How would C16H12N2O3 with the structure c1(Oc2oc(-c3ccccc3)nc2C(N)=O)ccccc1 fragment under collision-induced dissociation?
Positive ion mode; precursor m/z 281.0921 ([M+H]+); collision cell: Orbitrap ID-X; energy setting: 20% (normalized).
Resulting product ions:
205.0609	100
264.0655	32
187.0504	12
131.0604	4
159.0554	3
177.0660	3
